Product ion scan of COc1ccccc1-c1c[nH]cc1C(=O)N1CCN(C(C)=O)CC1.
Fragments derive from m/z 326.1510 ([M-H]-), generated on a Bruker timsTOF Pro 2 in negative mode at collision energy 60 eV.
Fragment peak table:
strong (>30%): 184.040 [C11H6NO2-]
medium (5-30%): 157.054 [C10H7NO-] 156.045 [C10H6NO-]
weak (<5%): 170.060 239.084 [C14H11N2O2-] 183.033 [C11H5NO2-]
